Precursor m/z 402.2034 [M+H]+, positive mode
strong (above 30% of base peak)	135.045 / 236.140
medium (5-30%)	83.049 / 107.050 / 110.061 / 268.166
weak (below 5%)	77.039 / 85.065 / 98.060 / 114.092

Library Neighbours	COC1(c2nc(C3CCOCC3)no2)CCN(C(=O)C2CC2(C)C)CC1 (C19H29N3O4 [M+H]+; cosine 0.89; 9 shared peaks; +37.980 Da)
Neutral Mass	401.1951
Candidate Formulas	C11H28FN9O4S (-1.9 ppm), C21H27N3O5 (+2.6 ppm), C16H33F2N3O2S2 (-5.2 ppm); 85 CHNOPSFCl formulas within 10 ppm
Formula	C21H27N3O5
Precursor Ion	C21H28N3O5+
Groups	amide; phenol; methoxy; benzene ring; piperidine
Smiles	COC1(c2nc(C3CCOCC3)no2)CCN(C(=O)c2cc(C)ccc2O)CC1
Instrument	Bruker timsTOF Pro 2
Collision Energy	40 eV
Ccs	194.7
